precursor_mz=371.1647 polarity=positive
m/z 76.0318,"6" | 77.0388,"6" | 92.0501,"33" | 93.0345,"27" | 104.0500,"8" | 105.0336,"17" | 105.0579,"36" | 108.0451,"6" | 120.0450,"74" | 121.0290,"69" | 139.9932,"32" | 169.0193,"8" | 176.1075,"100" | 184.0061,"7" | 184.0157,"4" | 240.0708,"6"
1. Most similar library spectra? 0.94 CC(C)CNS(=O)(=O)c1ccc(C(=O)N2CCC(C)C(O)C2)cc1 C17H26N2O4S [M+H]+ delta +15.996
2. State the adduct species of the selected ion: [M+H]+
3. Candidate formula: C17H26N2O5S
4. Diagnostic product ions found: 105.0336 = benzoyl
5. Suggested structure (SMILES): CC(C)CNS(=O)(=O)c1ccc(C(=O)N2CCC(CO)C(O)C2)cc1
6. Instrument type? Bruker timsTOF Pro 2
7. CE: 60 eV
8. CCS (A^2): 193.6
